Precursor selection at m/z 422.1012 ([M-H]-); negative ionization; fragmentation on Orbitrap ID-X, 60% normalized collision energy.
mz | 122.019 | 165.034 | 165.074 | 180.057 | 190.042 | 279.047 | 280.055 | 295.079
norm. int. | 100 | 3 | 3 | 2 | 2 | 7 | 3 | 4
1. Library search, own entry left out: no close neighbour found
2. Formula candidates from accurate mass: C20H22ClNO7 (0.0 ppm), C19H22FN3O3S2 (-0.4 ppm), C15H22ClF4NO6 (+3.1 ppm); 103 CHNOPSFCl formulas within 5 ppm
3. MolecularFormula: C19H22FN3O3S2
4. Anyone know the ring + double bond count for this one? 10
5. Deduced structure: c1(SC(C)C)ccc(CC(=O)Nc2cc3c(cc2F)N(C)S(=O)(=O)N3C)cc1
